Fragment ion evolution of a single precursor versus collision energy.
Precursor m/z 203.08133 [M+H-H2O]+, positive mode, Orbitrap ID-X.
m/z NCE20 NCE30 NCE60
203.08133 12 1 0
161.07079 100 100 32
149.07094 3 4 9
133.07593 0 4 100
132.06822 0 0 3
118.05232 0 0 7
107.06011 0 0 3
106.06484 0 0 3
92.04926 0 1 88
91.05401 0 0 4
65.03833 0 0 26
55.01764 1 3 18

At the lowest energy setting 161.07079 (C9H9N2O+) is the base peak; at the highest, 133.07593 (C8H9N2+) is.
{"formula": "C11H12N2O3", "smiles": "Cn1c(=O)n(CCC(=O)O)c2ccccc21"}
